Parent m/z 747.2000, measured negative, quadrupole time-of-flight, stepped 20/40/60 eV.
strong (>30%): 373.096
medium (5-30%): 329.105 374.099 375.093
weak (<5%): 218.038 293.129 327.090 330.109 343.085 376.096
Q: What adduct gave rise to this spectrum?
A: [2M-H]-
Q: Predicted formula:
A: C19H19ClN2O4
Q: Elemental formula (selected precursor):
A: C38H37Cl2N4O8-
Q: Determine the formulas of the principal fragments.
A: 373.096 C19H18ClN2O4-; 329.105 C18H18ClN2O2-
Q: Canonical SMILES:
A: CC1(C(=O)O)CCN(C(=O)c2ccc(=O)n(Cc3ccccc3Cl)c2)C1
Q: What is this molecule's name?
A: 1-{1-[(2-chlorophenyl)methyl]-6-oxo-1,6-dihydropyridine-3-carbonyl}-3-methylpyrrolidine-3-carboxylic acid
